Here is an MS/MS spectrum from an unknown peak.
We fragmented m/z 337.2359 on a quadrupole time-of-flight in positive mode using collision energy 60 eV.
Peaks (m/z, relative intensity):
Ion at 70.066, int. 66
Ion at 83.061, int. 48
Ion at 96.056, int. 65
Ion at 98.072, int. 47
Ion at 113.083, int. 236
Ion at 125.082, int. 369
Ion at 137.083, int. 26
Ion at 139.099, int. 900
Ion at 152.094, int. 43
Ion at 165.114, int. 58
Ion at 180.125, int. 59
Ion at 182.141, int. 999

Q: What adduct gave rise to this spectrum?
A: [M+H]+
Q: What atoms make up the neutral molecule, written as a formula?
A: C16H28N6O2
Q: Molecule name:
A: N-{1-[4-(4,5-dimethyl-4H-1,2,4-triazol-3-yl)piperazin-1-yl]-1-oxopropan-2-yl}-2,2-dimethylpropanamide
Q: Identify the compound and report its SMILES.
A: Cc1nnc(N2CCN(C(=O)C(C)NC(=O)C(C)(C)C)CC2)n1C
